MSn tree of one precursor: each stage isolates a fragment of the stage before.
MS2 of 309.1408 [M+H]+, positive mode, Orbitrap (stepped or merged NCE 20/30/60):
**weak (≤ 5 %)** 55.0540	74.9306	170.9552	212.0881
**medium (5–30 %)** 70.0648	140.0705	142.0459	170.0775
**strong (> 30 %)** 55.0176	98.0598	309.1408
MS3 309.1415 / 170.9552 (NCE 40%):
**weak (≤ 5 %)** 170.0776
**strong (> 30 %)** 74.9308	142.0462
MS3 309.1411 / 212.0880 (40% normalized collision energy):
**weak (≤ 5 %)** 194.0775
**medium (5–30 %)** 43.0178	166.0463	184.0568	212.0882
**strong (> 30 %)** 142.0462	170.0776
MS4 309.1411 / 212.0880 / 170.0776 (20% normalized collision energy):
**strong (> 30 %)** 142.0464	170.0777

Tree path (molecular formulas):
C16H19F2N2O2+, minus C5H7NO gives C11H12F2NO+, minus C2H2O gives C9H10F2N+
Q: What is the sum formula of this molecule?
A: C16H18F2N2O2
Q: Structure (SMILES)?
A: C1CCC(=O)NC1CC(=O)N1CCCc2cc(F)c(F)cc21
